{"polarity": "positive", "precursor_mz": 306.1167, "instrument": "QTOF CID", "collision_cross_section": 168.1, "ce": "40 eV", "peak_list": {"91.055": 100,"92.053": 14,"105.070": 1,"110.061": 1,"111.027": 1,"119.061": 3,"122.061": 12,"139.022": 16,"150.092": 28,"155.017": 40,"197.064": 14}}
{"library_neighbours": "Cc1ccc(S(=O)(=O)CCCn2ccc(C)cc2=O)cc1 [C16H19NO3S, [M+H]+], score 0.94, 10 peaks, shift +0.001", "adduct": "[M+H]+", "candidate_formulas": "C7H21FN5O3PS (+2.5 ppm), C16H19NO3S (+2.8 ppm), C14H16FN5S (-5.3 ppm), C10H20N5O2PS (+6.2 ppm), C15H22Cl2FN (-6.3 ppm); 38 CHNOPSFCl formulas within 10 ppm", "formula": "C16H19NO3S", "fragments": "155.017 C7H7O2S+; 150.092 C9H12NO+; 91.055 C7H7+", "smiles": "Cc1ccc(S(=O)(=O)CCCn2cccc(C)c2=O)cc1", "name": "3-methyl-1-[3-(4-methylbenzenesulfonyl)propyl]-1,2-dihydropyridin-2-one"}
